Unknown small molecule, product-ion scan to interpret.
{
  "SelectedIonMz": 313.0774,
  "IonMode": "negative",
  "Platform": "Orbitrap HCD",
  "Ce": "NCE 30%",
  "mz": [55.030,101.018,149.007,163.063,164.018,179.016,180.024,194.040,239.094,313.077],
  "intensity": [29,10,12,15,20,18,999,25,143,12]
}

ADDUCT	[M-H]-
NEUTRAL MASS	314.0837
PRECURSOR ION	C15H13N4O2S-
FRAGMENTS	180.024 C7H6N3OS-
FORMULA	C15H14N4O2S
RDBE	11
GROUPS	amide, thioether, benzene ring, furan
SMILES	Cn1c(SCC(=O)Nc2ccccc2)nnc1-c1ccco1
NAME	2-{[5-(furan-2-yl)-4-methyl-4H-1,2,4-triazol-3-yl]sulfanyl}-N-phenylacetamide
